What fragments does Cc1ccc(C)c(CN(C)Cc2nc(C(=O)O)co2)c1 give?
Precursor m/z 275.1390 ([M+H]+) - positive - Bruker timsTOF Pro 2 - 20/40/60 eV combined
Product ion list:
strong (>30%): 119.086
medium (5-30%): 91.055 117.071 162.129
weak (<5%): 77.039 103.055 104.062 115.055
Collision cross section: 163.8
